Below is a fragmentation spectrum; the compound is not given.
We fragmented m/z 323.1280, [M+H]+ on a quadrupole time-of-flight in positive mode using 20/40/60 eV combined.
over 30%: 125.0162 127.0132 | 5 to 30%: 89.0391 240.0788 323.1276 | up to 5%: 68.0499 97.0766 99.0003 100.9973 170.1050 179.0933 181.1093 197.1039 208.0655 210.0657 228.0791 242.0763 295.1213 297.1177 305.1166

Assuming [M+H]+, what neutral mass results? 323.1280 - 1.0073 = 322.1207 Da.
Formula: C15H19ClN4O2, +3.3 ppm, RDBE 8 (one of 59 candidates at 10 ppm).
Explaining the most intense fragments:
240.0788 C12H15ClNO2+, loss of C3H5N3
125.0162 C7H6Cl+, loss of C8H14N4O2; chlorobenzyl
89.0391 C7H5+, loss of C8H15ClN4O2
68.0499 C4H6N+, loss of C11H14ClN3O2
Explained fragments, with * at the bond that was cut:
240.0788 *CN(CCCC(=O)O)Cc1ccc(Cl)cc1
125.0162 *Cc1ccc(Cl)cc1
89.0391 *Cc1ccc(*)cc1
The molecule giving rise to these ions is Cn1cc(CN(CCCC(=O)O)Cc2ccc(Cl)cc2)nn1 (C15H19ClN4O2).
